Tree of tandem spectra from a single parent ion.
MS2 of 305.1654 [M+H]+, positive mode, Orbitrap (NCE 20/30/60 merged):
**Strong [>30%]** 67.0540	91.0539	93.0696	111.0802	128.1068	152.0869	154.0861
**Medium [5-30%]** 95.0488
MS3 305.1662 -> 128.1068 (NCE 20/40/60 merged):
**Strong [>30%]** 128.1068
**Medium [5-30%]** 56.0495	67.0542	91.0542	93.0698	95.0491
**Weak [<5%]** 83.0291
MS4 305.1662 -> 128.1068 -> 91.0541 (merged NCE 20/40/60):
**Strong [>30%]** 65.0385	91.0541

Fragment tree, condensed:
C17H22FN2O2+ -(C10H8FNO)-> C7H14NO+ -(H7NO)-> C7H7+
FORMULA: C17H21FN2O2
SMILES: O=C(NC1CC1c1cccc(F)c1)N1C2CCC1C(CO)C2
NAME: N-[2-(3-fluorophenyl)cyclopropyl]-2-(hydroxymethyl)-7-azabicyclo[2.2.1]heptane-7-carboxamide
